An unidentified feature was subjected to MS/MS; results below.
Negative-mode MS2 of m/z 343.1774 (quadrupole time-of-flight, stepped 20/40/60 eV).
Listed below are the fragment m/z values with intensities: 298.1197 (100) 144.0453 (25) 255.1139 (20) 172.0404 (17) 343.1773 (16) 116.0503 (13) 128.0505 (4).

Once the [M-H]- adduct is accounted for, M = 343.1774 + 1.0073 = 344.1847 Da.
Within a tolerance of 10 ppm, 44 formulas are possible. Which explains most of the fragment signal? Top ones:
C18H24N4O3 -0.5 ppm, 100%
C11H24N10OS -2.5 ppm, 100%
C14H20N10O +7.3 ppm, 100%
C16H21FN8 -7.7 ppm, 91%
Both C18H24N4O3 and C14H20N10O account for the product ions equally. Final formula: C18H24N4O3 (-0.5 ppm, RDBE 9).
Fragment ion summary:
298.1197 C16H16N3O3-, loss of dimethylamine or ethylamine (C2H7N)
255.1139 C15H15N2O2-, loss of C3H8N2O
172.0404 C10H6NO2-, loss of C8H17N3O
144.0453 C9H6NO-, loss of C9H17N3O2
128.0505 C9H6N-, loss of C9H17N3O3
116.0503 C8H6N-, loss of C10H17N3O3
Product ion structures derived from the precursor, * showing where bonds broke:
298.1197 *C(=O)NC1CCCN(C(=O)CC2C(=O)Nc3ccccc32)C1
255.1139 *C1CCCN(C(=O)CC2C(=O)Nc3ccccc32)C1
172.0404 *C(=O)CC1C(=O)Nc2ccccc21
144.0453 *CC1C(=O)Nc2ccccc21
Compound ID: 3,3-dimethyl-1-{1-[2-(2-oxo-2,3-dihydro-1H-indol-3-yl)acetyl]piperidin-3-yl}urea; molecular formula C18H24N4O3; SMILES CN(C)C(=O)NC1CCCN(C(=O)CC2C(=O)Nc3ccccc32)C1
